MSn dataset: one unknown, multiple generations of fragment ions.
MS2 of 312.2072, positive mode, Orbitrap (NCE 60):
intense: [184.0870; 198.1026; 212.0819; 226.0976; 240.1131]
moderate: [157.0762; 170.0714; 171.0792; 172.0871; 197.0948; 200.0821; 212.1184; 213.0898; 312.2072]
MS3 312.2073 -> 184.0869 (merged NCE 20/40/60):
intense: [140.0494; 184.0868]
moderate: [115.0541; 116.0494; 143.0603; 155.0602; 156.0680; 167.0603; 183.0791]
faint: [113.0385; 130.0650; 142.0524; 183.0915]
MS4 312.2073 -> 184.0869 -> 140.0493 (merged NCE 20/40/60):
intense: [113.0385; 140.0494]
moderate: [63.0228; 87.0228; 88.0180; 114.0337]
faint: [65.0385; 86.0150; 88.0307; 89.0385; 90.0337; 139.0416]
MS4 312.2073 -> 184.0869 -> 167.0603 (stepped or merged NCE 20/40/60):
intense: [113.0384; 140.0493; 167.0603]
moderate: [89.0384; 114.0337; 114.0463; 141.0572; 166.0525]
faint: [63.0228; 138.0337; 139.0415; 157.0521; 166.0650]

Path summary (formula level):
C19H26N3O+ -(C8H16O)-> C11H10N3+ -(CH4N2)-> C10H6N+
C19H26N3O+ -(C8H16O)-> C11H10N3+ -(H3N)-> C11H7N2+
Which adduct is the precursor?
[M+H]+
Which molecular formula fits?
C19H25N3O
Class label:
3-pyridinecarbonitriles
Compound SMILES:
CCCCCc1nc(N)c(C#N)c(-c2ccco2)c1CCCC
